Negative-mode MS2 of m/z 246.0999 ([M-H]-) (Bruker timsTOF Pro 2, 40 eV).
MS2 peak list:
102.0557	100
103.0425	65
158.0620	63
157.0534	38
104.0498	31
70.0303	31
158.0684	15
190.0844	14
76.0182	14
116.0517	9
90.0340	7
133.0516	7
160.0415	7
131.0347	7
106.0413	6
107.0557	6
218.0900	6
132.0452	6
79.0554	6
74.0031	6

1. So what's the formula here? C11H13N5O2
2. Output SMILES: COC(C)C(=O)Nc1ccc(-c2nnn[nH]2)cc1
3. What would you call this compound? 2-methoxy-N-[4-(1H-1,2,3,4-tetrazol-5-yl)phenyl]propanamide
